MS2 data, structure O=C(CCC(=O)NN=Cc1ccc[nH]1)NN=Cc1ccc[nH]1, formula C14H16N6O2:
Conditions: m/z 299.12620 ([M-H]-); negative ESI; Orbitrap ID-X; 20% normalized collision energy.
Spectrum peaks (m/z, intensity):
tall (over 30%): 108.05682 [C5H6N3-] 190.06255 [C9H8N3O2-] | medium (5 to 30%): 91.03014 [C5H3N2-] 93.04580 [C5H5N2-] 98.02479 [C4H4NO2-] | short (up to 5%): 146.07256 [C8H8N3-] 299.12784
